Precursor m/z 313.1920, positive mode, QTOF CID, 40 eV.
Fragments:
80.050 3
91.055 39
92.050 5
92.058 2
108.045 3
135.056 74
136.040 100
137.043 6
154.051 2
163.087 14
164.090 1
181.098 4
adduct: [M+H]+
precursor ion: C19H25N2O2+
fragments: 163.087 C9H11N2O+, 136.040 C7H6NO2+, 135.056 C7H7N2O+, 92.050 C6H6N+, 91.055 C7H7+
diagnostic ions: 91.055 = benzyl/tropylium
formula: C19H24N2O2
rdbe: 9
smiles: CCC(Cc1ccccc1)N(CC)C(=O)c1c[nH]c(C)cc1=O
